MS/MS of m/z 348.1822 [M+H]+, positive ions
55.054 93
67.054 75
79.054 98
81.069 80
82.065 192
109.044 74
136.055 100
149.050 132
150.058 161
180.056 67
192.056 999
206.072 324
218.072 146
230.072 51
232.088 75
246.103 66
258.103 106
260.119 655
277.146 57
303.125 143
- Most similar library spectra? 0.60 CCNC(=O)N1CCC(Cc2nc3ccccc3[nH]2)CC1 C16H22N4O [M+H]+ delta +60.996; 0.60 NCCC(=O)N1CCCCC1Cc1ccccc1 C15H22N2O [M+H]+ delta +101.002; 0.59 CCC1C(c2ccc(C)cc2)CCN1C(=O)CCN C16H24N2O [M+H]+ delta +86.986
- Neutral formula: C17H22FN5O2
- Calculated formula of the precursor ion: C17H23FN5O2+
- Give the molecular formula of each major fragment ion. 303.125 C15H16FN4O2+; 260.119 C14H15FN3O+; 258.103 C14H13FN3O+; 218.072 C11H9FN3O+; 206.072 C10H9FN3O+; 192.056 C9H7FN3O+; 82.065 C5H8N+; 79.054 C6H7+
- Detected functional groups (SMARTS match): urea, benzene ring, piperidine, aryl fluoride
- Any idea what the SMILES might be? CCNC(=O)N1CCC(Cc2n[nH]c(=O)n2-c2ccccc2F)CC1
- Instrument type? Orbitrap ID-X
- Which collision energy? NCE 60%
